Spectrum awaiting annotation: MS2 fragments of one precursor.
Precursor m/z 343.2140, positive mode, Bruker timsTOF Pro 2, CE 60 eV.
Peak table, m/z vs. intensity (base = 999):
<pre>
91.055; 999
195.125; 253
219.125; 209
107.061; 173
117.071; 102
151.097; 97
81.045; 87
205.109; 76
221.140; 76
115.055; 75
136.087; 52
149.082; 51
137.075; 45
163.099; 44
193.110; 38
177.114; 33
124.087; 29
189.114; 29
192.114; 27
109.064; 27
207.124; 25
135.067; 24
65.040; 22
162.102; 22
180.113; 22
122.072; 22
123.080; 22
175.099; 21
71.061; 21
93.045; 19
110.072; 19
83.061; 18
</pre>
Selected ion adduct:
[M+H]+
Based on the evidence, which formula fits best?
C19H26N4O2
What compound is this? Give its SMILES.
COCC(Cc1ccccc1)N(C)c1cc(N2CCOCC2)ncn1
